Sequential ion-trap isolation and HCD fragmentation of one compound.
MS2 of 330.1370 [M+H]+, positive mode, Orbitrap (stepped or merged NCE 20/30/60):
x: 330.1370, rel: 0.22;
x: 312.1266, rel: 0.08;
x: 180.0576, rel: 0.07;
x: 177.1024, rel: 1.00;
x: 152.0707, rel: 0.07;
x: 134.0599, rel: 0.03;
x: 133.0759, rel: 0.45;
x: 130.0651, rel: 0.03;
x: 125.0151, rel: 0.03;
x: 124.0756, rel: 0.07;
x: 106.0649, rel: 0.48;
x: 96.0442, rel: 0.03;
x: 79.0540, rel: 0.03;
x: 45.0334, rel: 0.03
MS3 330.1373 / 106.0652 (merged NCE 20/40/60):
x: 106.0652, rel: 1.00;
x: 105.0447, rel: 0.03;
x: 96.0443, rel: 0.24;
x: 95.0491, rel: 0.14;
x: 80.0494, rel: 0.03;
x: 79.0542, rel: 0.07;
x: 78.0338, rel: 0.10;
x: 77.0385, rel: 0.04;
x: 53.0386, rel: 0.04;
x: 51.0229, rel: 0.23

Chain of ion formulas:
C18H21ClN3O+, minus C11H13ClN2O gives C7H8N+
- Formula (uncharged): C18H20ClN3O
- Elucidated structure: CCc1cccnc1C(=O)N1CCNCC1c1cccc(Cl)c1
